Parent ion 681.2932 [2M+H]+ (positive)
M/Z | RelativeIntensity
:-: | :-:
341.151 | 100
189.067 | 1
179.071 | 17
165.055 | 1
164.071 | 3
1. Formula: C19H20N2O4
2. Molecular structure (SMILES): COc1ccc(C(=O)Nc2ccc3c(c2)CCNC3=O)c(C)c1OC
3. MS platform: Bruker timsTOF Pro 2
4. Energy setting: stepped 20/40/60 eV
5. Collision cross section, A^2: 258.0
